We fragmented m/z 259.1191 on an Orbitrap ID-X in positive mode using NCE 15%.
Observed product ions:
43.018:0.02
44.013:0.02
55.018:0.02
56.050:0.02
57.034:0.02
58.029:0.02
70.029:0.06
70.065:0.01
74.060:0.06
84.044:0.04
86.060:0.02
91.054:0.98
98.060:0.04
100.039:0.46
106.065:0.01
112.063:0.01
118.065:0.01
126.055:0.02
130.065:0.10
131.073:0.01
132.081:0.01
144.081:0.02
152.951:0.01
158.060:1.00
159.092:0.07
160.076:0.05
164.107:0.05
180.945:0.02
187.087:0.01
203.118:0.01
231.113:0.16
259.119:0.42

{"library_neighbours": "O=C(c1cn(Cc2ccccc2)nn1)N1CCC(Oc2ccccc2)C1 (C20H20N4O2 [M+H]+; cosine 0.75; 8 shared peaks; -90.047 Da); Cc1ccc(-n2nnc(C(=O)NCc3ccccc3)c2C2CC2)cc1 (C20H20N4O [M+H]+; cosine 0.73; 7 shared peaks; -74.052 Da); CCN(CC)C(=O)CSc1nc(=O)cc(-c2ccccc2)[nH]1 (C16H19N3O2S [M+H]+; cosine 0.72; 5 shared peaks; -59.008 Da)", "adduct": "[M+H]+", "formula": "C13H14N4O2", "fragments": "100.039 C4H6NO2+; 91.054 C7H7+; 84.044 C4H6NO+; 74.060 C3H8NO+; 70.029 C3H4NO+", "smiles": "O=C(c1cn(Cc2ccccc2)nn1)N1CC(O)C1"}
